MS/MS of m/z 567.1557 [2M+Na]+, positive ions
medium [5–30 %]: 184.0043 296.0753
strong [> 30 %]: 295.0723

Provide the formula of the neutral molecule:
C11H16N2O4S
Elucidated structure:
CC1(C(=O)O)CCCN1C(=O)CN1CSCC1=O
MS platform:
Bruker timsTOF Pro 2
Which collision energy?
40 eV
Collision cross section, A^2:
217.0
